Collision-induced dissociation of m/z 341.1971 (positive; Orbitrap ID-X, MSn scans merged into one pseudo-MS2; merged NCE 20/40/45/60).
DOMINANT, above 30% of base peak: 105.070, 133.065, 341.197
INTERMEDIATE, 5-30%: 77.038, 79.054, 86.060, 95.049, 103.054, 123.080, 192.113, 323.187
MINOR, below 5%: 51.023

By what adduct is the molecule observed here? [M+H]+. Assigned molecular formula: C19H24N4O2. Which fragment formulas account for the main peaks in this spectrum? 323.187 C19H23N4O+; 192.113 C10H14N3O+; 133.065 C9H9O+; 105.070 C8H9+; 103.054 C8H7+; 86.060 C4H8NO+; 77.038 C6H5+; 51.023 C4H3+. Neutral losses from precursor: H2O (water) to 323.187. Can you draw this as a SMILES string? Cc1ccc(C)c(C(=O)NCc2nc(C)cc(N3CCOCC3)n2)c1.
